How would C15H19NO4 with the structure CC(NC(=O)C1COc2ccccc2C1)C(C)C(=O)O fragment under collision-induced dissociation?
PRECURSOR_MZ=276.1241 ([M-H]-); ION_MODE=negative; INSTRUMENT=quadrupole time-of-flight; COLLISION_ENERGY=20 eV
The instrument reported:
<productMz>116.0716 133.0663 146.0613 158.0614 176.0717 276.1241</productMz>
<height>26 27 5 5 68 100</height>
<label>"C5H10NO2-" "C9H9O-" "C9H8NO-" "C10H8NO-" "C10H10NO2-" "C15H18NO4-"</label>
